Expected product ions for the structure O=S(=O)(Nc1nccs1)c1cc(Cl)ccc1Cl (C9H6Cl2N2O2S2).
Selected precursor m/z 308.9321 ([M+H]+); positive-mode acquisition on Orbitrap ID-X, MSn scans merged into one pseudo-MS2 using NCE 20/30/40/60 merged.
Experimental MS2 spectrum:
|Peak m/z|height (%)|Annotation|
|---|---|---|
|44.979|2||
|45.987|13||
|55.029|8||
|56.979|4||
|57.987|88||
|72.998|21||
|100.009|100|C3H4N2S+|
|170.955|8||
|188.966|6||
|230.959|5||
|308.932|67|C9H7Cl2N2O2S2+|
